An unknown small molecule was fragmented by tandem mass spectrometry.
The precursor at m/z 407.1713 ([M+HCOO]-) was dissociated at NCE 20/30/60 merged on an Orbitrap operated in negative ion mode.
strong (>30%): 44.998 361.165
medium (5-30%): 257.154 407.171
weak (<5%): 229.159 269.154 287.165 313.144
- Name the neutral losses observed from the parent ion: CH2O2 (formic acid from the adduct) to 361.165
- From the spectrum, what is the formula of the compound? C20H26O6
- Biosynthetic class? Terpenoids / Diterpenoids
- Report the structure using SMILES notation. C=C1C(=O)C23CC1CC(O)C2C12COC(O)C1C(C)(C)CCC2OC3=O
- What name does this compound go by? Nodosin
